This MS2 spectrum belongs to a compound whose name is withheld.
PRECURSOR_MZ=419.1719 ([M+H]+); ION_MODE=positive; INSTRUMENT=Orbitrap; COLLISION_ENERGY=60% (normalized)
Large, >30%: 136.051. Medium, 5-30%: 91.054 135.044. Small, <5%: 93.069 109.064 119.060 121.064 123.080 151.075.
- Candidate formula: C23H22N4O4
- Elucidated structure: COc1ccc(-c2nnc(-c3cccnc3NCc3cccc(OC)c3OC)o2)cc1
- Proposed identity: N-[(2,3-DIMETHOXYPHENYL)METHYL]-3-[5-(4-METHOXYPHENYL)-1,3,4-OXADIAZOL-2-YL]PYRIDIN-2-AMINE
